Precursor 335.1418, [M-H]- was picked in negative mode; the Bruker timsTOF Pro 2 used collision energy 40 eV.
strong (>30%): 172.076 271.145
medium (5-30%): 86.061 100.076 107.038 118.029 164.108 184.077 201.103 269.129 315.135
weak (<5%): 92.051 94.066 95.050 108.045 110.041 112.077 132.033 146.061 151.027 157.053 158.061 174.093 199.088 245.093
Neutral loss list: FH (hydrogen fluoride) to 315.135
What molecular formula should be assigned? C17H21FN2O4
Canonical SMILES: c1cc(C(=O)O)cc(F)c1NC(=O)C1CCN(C(=O)C(C)C)CC1
